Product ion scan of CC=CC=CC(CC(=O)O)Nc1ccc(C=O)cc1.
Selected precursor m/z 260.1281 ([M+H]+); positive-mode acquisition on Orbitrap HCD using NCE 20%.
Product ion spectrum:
s, >30%: 122.0597
m, 5-30%: 93.0695 / 260.1283 / 139.0752 / 121.0646 / 97.0645
w, <5%: 94.0648 / 79.0539
